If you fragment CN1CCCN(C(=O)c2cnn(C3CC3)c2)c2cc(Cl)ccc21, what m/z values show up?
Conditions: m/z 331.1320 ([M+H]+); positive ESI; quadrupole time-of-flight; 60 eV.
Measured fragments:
Ion m/z = 135.0555,95.0242,167.0371,164.0265,107.0243,178.0425,153.0217,165.0244
rel_int = 1.00,0.81,0.29,0.06,0.05,0.05,0.04,0.03
Collision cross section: 176.8
